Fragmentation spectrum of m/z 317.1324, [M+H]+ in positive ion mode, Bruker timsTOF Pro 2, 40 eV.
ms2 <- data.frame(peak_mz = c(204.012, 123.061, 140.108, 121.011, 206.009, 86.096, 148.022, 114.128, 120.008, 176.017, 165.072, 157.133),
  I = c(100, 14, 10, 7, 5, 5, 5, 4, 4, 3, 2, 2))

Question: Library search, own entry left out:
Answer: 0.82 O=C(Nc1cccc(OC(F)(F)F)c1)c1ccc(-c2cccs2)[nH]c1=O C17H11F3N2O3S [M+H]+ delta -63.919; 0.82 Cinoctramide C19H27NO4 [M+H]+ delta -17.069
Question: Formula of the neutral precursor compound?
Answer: C17H20N2O2S
Question: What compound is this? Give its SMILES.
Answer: C1CCN(C(=O)c2ccc(-c3cccs3)[nH]c2=O)C(CC)C1
